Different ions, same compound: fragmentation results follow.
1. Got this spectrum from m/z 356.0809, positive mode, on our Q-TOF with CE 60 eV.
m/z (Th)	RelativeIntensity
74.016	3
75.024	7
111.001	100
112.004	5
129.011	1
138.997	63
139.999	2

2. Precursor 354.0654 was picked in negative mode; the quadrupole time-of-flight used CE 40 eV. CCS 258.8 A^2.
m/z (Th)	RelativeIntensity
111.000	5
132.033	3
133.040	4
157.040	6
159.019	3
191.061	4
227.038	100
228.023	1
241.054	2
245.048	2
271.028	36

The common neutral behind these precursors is 355.0736 from 356.0809 as [M+H]+, 355.0727 from 354.0654 as [M-H]-.
1. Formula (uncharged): C18H14ClN3O3
2. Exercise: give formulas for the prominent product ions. from the [M+H]+ precursor, 111.001 C6H4Cl+, 75.024 C6H3+, 74.016 C6H2+
3. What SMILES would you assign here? Cc1cc(C(=O)Nc2ccccc2NC(=O)c2ccc(Cl)cc2)on1
